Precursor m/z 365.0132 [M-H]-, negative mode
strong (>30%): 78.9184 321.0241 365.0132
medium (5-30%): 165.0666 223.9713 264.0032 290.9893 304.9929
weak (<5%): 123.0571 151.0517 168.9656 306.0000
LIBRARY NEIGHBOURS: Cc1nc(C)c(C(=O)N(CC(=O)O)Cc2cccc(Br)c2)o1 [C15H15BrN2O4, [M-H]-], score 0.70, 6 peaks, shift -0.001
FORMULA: C15H15BrN2O4
FRAGMENTS: 321.0241 C14H14BrN2O2-, 306.0000 C13H11BrN2O2-, 304.9929 C13H10BrN2O2-, 290.9893 C13H10BrNO2-, 223.9713 C9H7BrNO-, 168.9656 C7H6Br-, 165.0666 C8H9N2O2-, 78.9184 Br-
NEUTRAL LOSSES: CO2 (carbon dioxide) to 321.0241, C2H4O2 (acetic acid) to 304.9929
DIAGNOSTIC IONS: 78.9184 = bromide
SMILES: Cc1noc(C)c1C(=O)N(CC(=O)O)Cc1cccc(Br)c1
INSTRUMENT: Bruker timsTOF Pro 2
COLLISION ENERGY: 20/40/60 eV combined
CCS: 177.2
